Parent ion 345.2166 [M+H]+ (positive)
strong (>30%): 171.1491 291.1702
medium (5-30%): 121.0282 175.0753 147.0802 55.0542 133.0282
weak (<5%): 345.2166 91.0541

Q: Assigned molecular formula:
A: C20H28N2O3
Q: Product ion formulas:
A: 291.1702 C16H23N2O3+, 171.1491 C9H19N2O+, 121.0282 C7H5O2+
Q: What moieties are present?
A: amide; tertiary amine; benzene ring; piperazine
Q: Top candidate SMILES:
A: O=C(c1ccccc1OCC1CC1)N1CCN(C2CCOCC2)CC1
Q: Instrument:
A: Orbitrap ID-X
Q: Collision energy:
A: NCE 30%
